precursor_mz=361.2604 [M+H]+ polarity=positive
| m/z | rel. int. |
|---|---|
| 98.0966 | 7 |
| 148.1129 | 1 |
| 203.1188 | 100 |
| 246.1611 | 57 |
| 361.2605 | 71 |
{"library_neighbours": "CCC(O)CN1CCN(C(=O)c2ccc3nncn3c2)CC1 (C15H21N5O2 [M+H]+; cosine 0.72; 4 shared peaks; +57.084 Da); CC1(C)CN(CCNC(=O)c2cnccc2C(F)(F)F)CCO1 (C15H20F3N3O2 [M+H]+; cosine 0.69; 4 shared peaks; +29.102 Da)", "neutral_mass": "360.2525", "candidate_formulas": "C17H33FN4O3 (-1.5 ppm), C20H32N4O2 (+1.7 ppm), C18H37N2O3P (-2.9 ppm), C19H36O6 (+5.4 ppm), C15H30F2N8 (-8.4 ppm); 18 CHNOPSFCl formulas within 10 ppm", "formula": "C20H32N4O2", "fragments": "246.1611 C14H20N3O+; 203.1188 C12H15N2O+; 98.0966 C6H12N+", "rdbe": "7", "smiles": "CC1CCN(c2ccc(C(=O)NCCN3CCOCC3(C)C)cn2)CC1", "instrument": "Bruker timsTOF Pro 2", "collision_energy": "stepped 20/40/60 eV", "ccs": "197.4"}
